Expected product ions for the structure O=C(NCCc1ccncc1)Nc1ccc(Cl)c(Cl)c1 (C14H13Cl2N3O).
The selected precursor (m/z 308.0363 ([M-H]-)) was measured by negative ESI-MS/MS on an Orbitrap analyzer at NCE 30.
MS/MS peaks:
- over 30%: 41.998, 159.972
- 5 to 30%: 141.045
